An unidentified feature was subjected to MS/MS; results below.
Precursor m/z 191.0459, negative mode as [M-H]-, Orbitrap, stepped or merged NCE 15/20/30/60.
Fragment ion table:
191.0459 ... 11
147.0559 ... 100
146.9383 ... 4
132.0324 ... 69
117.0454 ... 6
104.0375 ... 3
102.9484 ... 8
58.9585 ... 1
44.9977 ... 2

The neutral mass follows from [M-H]- as 191.0459 + 1.0073 = 192.0532 Da.
Even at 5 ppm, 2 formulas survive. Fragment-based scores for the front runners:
C7H10F2N2S -0.5 ppm, 1%
C9H8N2O3 -1.6 ppm, 93%
Result: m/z 147.0559 explained (C8H7N2O-, C9H8N2O3); not explained (C7H10F2N2S).
Fragment-based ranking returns C9H8N2O3; error = -1.6 ppm, RDBE = 7.
Explaining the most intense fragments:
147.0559 C8H7N2O-, loss of carbon dioxide (CO2)
132.0324 C7H4N2O-, loss of C2H3O2
117.0454 C7H5N2-, loss of C2H2O3
Annotation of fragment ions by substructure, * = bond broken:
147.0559 *Cn1c(=O)[nH]c2ccccc21
132.0324 *n1c(=O)[nH]c2ccccc21
Taken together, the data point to O=C(O)Cn1c(=O)[nH]c2ccccc21 (C9H8N2O3).
